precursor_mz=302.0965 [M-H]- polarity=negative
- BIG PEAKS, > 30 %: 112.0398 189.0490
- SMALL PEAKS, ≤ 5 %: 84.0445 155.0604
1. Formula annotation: C15H17N3O2S
2. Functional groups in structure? alcohol, urea, pyridine, thiophene
3. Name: 3-[1-(hydroxymethyl)cyclopropyl]-1-[2-(5-methylthiophen-2-yl)pyridin-3-yl]urea
4. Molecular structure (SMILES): Cc1ccc(-c2ncccc2NC(=O)NC2(CO)CC2)s1
5. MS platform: Bruker timsTOF Pro 2
6. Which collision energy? 20 eV
7. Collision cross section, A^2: 184.7
